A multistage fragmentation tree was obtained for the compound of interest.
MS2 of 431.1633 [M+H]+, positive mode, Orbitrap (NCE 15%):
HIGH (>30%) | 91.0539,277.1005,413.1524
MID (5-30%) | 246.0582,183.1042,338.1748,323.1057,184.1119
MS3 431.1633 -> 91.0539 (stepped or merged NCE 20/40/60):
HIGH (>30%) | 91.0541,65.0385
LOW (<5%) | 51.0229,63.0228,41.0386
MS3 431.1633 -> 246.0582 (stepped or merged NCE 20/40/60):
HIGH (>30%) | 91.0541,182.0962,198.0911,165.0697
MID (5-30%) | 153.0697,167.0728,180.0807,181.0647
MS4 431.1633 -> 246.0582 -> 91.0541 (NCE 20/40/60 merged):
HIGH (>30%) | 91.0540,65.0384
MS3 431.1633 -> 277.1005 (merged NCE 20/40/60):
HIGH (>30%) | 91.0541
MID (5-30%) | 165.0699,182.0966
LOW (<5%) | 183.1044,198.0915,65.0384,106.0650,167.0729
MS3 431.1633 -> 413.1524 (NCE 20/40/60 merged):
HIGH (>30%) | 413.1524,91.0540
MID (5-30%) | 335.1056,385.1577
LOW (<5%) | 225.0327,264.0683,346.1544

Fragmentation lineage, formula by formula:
C22H27N2O5S+ -(C15H20N2O5S)-> C7H7+
C22H27N2O5S+ -(C9H15NO3)-> C13H12NO2S+ -(C6H5NO2S)-> C7H7+
C22H27N2O5S+ -(C8H10O3)-> C14H17N2O2S+
C22H27N2O5S+ -(H2O)-> C22H25N2O4S+
Question: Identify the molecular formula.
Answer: C22H26N2O5S
Question: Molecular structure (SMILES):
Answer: CN(Cc1ccccc1)S(=O)(=O)c1ccc(NC(=O)C2CCCCC2C(=O)O)cc1
